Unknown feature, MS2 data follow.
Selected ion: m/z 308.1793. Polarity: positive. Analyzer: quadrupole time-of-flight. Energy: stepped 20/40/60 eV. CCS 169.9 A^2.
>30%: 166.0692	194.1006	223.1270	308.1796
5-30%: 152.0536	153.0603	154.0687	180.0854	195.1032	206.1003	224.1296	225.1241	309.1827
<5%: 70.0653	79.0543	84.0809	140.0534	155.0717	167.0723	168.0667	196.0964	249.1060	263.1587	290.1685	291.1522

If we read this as [M+H]+, the neutral should be 308.1793 - 1.0073 = 307.1720 Da.
17 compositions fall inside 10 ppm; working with C16H25N3OS (+0.6 ppm; RDBE 6).
Consistent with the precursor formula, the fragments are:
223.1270 C12H19N2S+, loss of C4H7NO
206.1003 C12H16NS+, loss of C4H10N2O
194.1006 C11H16NS+, loss of C5H10N2O
166.0692 C9H12NS+, loss of C7H14N2O
154.0687 C8H12NS+, loss of C8H14N2O
153.0603 C8H11NS+, loss of C8H15N2O
152.0536 C8H10NS+, loss of C8H16N2O
Verdict: CCC(N)C(=O)N1CCCC(c2nc3c(s2)CCCC3)C1 (formula C16H25N3OS).
